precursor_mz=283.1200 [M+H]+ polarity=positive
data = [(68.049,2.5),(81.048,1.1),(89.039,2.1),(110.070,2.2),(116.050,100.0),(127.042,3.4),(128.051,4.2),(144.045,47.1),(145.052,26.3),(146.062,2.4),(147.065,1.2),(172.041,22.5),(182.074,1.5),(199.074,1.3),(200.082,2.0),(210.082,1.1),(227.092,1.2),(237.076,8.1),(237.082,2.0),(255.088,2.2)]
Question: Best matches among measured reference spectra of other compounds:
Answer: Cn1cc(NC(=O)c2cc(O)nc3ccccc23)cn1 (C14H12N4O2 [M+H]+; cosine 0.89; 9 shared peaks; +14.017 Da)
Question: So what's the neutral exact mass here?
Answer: 282.1117
Question: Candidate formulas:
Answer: C15H14N4O2 (+3.7 ppm), C7H19ClN8S (-5.2 ppm), C12H20F2O3S (+9.2 ppm); 28 CHNOPSFCl formulas within 10 ppm
Question: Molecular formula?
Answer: C15H14N4O2
Question: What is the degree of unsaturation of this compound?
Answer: 11
Question: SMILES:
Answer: C(=O)(Nc1cnn(CC)c1)c1cc(O)nc2ccccc12
Question: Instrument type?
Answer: Bruker timsTOF Pro 2
Question: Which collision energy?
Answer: 40 eV
Question: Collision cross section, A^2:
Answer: 173.5
